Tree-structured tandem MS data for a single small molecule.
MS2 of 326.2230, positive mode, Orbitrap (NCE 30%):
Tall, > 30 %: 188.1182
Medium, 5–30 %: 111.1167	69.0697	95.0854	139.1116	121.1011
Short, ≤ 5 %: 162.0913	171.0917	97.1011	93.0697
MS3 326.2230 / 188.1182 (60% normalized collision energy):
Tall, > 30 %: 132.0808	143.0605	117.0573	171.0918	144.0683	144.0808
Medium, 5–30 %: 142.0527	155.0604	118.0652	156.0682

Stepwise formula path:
C20H28N3O+, minus C9H14O gives C11H14N3+
- By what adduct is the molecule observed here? [M+H]+
- Top-ranked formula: C20H27N3O
- Structure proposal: CC1CCCCC1CC(=O)N1CCC(C#N)(c2ccccn2)CC1
